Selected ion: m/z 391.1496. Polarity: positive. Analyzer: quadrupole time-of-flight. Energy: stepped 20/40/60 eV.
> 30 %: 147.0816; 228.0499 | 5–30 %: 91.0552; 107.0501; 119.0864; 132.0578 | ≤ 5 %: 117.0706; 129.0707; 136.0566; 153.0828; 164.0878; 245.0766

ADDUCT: [M+H]+
FORMULA: C20H23FN2O3S
RDBE: 10
SMILES: O=S1(=O)CCCN1c1ccc(CNC2CCCOc3ccccc32)cc1F
